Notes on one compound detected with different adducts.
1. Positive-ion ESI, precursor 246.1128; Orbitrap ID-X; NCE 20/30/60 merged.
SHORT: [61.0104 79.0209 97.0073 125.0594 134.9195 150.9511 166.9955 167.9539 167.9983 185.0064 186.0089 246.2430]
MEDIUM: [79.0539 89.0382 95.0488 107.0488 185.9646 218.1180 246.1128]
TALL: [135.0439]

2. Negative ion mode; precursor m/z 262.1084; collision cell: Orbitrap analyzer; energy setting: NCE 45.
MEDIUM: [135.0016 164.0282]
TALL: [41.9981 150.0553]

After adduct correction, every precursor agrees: 263.1161 from 246.1128 as [M+H-H2O]+; 263.1157 from 262.1084 as [M-H]-.
formula: C14H17NO4
fragments: from the [M-H]- precursor, 41.9981 CNO-
smiles: O=C(NCC1(C(=O)O)CCC1)c1ccc(CO)cc1
